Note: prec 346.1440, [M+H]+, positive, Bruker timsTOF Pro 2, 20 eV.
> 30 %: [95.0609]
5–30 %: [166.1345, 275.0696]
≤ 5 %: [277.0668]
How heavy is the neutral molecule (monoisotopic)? 345.1356
Assign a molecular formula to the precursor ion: C17H21ClN5O+
Peak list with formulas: 166.1345 C9H16N3+; 95.0609 C5H7N2+
How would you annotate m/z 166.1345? C9H16N3+
Which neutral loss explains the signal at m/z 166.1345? C8H5ClN2O
What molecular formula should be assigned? C17H20ClN5O
What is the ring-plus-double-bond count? 10
Q: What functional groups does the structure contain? tertiary amine, benzene ring, pyrazole, aryl chloride
Proposed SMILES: CCCN(Cc1nnc(-c2ccccc2Cl)o1)Cc1ccnn1C
